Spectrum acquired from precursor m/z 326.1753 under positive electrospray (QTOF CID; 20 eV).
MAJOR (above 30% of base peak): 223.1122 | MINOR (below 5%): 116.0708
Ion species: [M+H]+. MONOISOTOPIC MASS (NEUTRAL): 325.1678. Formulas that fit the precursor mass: C11H25FN5O3P (+0.4 ppm), C20H23NO3 (+0.7 ppm), C15H32ClNS2 (+4.8 ppm), C14H25F2NO5 (-6.3 ppm), C13H28FN3OS2 (+6.9 ppm); 31 CHNOPSFCl formulas within 10 ppm. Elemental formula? C20H23NO3. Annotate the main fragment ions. 223.1122 C16H15O+. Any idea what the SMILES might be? c1(CNC(=O)C(C)(C)O)ccc(-c2ccc3c(c2)CC(C)O3)cc1.
